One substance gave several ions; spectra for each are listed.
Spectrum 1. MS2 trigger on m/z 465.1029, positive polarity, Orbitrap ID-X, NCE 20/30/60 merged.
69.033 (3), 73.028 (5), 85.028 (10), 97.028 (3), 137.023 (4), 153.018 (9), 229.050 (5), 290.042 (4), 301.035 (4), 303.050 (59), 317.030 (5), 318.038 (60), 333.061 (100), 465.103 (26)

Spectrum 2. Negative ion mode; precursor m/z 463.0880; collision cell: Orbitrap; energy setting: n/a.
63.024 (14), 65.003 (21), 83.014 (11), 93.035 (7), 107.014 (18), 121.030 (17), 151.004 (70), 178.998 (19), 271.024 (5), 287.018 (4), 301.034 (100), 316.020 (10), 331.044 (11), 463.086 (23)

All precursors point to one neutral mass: 464.0956 from 465.1029 as [M+H]+; 464.0953 from 463.0880 as [M-H]-.
Which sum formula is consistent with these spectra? C21H20O12. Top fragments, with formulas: from the [M-H]- precursor, 301.034 C15H9O7-; 151.004 C7H3O4-; 121.030 C7H5O2-; 107.014 C6H3O2-; 65.003 C4HO-. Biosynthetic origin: Shikimates and Phenylpropanoids > Flavonoids > Flavonols. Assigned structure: O=c1c(O)c(-c2ccc(O)c(OC3OC(CO)C(O)C(O)C3O)c2)oc2cc(O)cc(O)c12. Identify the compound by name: quercetin-3'-glucoside.
